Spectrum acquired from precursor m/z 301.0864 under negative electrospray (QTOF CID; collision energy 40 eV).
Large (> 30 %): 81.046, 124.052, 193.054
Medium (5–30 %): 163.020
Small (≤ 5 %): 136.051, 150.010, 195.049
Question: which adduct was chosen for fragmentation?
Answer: [M-H]-
Question: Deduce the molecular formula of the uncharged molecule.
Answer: C15H15ClN4O
Question: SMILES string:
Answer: c12ccc(Cl)cc1c(CCNC(=O)c1cn[nH]c1C)c[nH]2
